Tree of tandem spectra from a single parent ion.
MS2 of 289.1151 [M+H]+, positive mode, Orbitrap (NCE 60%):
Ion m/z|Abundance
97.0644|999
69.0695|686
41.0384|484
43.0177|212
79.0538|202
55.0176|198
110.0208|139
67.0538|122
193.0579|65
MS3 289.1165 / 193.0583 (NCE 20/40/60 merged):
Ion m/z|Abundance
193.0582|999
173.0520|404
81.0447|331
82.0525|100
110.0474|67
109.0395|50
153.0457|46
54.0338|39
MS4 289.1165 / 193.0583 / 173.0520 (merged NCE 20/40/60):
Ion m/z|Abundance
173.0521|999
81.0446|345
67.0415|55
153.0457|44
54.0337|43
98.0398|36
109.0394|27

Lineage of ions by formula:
C13H16F3N2O2+, minus C6H8O gives C7H8F3N2O+, minus FH gives C7H7F2N2O+
1. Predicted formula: C13H15F3N2O2
2. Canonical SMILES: CC1(C)CC1C(=O)Nc1cccn(CC(F)(F)F)c1=O
